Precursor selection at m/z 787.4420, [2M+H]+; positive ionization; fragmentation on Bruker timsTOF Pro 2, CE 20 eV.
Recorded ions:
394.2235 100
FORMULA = C22H27N5O2
FRAGMENTS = 394.2235 C22H28N5O2+
RDBE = 12
